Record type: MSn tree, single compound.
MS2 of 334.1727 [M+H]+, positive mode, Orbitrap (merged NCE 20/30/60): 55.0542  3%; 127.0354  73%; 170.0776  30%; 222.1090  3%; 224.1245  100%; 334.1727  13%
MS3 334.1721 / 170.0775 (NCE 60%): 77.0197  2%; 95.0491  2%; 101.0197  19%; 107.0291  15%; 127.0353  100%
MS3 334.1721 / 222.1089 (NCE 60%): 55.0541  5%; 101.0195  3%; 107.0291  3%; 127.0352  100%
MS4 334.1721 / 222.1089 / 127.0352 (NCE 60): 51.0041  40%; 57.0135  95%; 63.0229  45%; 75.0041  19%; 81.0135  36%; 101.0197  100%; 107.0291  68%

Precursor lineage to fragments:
C18H22F2N3O+, minus C9H12N2O gives C9H10F2N+
C18H22F2N3O+, minus C5H8N2O gives C13H14F2N+, minus C6H9N gives C7H5F2+
1. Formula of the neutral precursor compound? C18H21F2N3O
2. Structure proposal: Cc1cnc(OCC2CCCN(Cc3cc(F)cc(F)c3)C2)nc1
